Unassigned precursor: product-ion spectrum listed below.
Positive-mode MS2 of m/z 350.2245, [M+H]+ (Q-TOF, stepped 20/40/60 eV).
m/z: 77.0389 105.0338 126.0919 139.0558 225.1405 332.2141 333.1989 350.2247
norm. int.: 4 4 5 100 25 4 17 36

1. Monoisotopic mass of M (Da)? 349.2166
2. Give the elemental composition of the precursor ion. C19H29FN3O2+
3. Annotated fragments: 333.1989 C19H26FN2O2+, 332.2141 C19H27FN3O+, 225.1405 C12H18FN2O+, 139.0558 C8H8FO+, 126.0919 C7H12NO+, 105.0338 C7H5O+, 77.0389 C6H5+
4. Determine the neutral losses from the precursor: H3N (ammonia) to 333.1989, H2O (water) to 332.2141
5. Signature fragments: 77.0389 = phenyl
6. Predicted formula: C19H28FN3O2
7. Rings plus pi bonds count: 7
8. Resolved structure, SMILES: COc1ccc(CN2CCN(C(=O)C3CCCC(N)C3)CC2)cc1F
9. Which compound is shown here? 3-{4-[(3-fluoro-4-methoxyphenyl)methyl]piperazine-1-carbonyl}cyclohexan-1-amine
